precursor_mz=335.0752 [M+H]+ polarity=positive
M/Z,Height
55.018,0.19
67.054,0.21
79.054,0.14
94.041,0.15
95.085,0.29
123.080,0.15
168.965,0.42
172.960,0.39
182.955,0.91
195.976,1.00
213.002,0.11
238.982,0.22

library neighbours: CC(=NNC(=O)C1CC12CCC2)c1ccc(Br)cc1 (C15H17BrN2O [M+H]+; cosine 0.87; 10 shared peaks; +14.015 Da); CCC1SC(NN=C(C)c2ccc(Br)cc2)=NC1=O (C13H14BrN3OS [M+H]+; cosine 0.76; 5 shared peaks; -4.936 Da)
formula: C16H19BrN2O
fragments: 238.982 C9H8BrN2O+, 195.976 C8H7BrN+, 95.085 C7H11+
smiles: CC(=NNC(=O)C1C2CCCCC21)c1ccc(Br)cc1
name: N'-[(1E)-1-(4-bromophenyl)ethylidene]bicyclo[4.1.0]heptane-7-carbohydrazide
instrument: Orbitrap ID-X
collision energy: NCE 60
